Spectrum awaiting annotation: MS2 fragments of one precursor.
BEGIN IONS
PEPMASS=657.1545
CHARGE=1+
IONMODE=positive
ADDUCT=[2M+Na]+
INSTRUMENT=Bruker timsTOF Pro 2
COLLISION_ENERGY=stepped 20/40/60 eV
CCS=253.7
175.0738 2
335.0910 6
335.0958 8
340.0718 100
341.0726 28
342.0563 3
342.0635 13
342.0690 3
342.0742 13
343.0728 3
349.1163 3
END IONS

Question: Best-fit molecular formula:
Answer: C17H16ClNO3
Question: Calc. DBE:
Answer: 10
Question: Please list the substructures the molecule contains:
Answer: amide; phenol; benzene ring; morpholine; aryl chloride
Question: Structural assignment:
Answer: c1ccc(O)c(C(=O)N2CCOC(c3ccccc3Cl)C2)c1
